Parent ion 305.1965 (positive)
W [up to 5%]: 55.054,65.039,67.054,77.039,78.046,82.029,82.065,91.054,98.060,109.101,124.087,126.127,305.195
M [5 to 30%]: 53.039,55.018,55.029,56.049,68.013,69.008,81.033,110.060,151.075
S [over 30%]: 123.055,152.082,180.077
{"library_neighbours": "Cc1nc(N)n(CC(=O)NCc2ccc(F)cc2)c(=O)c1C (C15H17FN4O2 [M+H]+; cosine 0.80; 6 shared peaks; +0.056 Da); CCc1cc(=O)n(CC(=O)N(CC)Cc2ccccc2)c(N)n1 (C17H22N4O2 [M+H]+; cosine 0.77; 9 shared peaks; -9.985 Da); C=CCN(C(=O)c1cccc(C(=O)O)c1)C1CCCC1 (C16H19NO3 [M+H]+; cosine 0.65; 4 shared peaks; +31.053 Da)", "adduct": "[M+H]+", "candidate_formulas": "C11H25ClN8 (+0.5 ppm), C16H32OS2 (-0.8 ppm), C16H24N4O2 (-2.3 ppm), C9H24N10S (-4.6 ppm); 7 CHNOPSFCl formulas within 5 ppm", "formula": "C16H24N4O2", "precursor_ion": "C16H25N4O2+", "smiles": "CCc1cc(=O)n(CC(=O)NCCC2=CCCCC2)c(N)n1", "instrument": "Orbitrap ID-X, MSn scans merged into one pseudo-MS2", "collision_energy": "NCE 20/30/40/60 merged"}
